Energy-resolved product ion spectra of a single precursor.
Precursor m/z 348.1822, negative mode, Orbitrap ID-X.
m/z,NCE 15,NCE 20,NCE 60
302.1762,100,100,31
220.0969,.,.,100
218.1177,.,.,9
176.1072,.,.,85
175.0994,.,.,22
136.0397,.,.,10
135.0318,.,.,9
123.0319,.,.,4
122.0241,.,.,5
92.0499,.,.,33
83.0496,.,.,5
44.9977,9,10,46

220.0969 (C12H14NO3-) becomes the base peak at high energy, while 302.1762 (C18H24NO3-) holds that role at low energy.
State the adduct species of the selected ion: [M+HCOO]-. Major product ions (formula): 302.1762 C18H24NO3-; 220.0969 C12H14NO3-; 176.1072 C11H14NO-; 175.0994 C11H13NO-; 136.0397 C7H6NO2-; 92.0499 C6H6N-; 44.9977 CHO2-. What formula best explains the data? C18H25NO3. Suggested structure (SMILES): CCCCC(=O)Nc1ccc(C(=O)OC2CCCCC2)cc1. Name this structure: cyclohexyl 4-(pentanoylamino)benzoate.
